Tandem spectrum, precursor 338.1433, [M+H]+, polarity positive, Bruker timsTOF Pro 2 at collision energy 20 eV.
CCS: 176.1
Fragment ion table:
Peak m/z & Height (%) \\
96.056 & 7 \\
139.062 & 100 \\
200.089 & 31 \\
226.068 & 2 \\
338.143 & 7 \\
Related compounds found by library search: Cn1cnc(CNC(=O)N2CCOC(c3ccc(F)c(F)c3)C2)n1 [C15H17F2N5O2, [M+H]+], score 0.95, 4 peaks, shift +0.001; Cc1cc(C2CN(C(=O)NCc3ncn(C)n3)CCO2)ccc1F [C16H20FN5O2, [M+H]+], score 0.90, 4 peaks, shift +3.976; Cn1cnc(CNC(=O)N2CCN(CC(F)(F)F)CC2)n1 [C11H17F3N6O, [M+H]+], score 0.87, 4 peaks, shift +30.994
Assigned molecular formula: C15H17F2N5O2
Product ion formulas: 200.089 C10H12F2NO+; 139.062 C5H7N4O+; 96.056 C4H6N3+
Identify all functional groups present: urea; benzene ring; morpholine; aryl fluoride
Structure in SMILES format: Cn1ncnc1CNC(=O)N1CCOC(c2ccc(F)c(F)c2)C1
Putative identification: 2-(3,4-difluorophenyl)-N-[(1-methyl-1H-1,2,4-triazol-5-yl)methyl]morpholine-4-carboxamide
